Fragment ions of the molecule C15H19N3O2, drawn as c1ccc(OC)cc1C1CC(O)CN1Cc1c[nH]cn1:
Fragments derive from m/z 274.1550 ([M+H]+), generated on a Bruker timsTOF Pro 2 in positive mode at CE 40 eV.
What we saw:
strong (>30%): 159.081 144.057 81.045
medium (5-30%): 176.108 174.092 127.055 116.062
weak (<5%): 158.073 147.080 129.070 115.055 95.061
